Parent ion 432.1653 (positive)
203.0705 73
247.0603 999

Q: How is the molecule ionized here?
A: [M+NH4]+
Q: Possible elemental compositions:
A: C22H22O8 (0.0 ppm), C14H24ClFN4O7 (-0.7 ppm), C10H25F2N4O9P (-3.0 ppm); 101 CHNOPSFCl formulas within 5 ppm
Q: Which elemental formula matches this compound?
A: C22H22O8
Q: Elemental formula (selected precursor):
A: C22H26NO8+
Q: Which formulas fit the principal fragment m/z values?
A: 247.0603 C13H11O5+; 203.0705 C12H11O3+
Q: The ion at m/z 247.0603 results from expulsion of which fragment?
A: C9H15NO3
Q: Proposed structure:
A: COc1cc(C2c3cc4c(c(O)c3CC3COC(=O)C32)OCO4)cc(OC)c1OC
Q: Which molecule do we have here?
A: beta-Peltatin
Q: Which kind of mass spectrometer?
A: Orbitrap ID-X
Q: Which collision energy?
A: NCE 20%
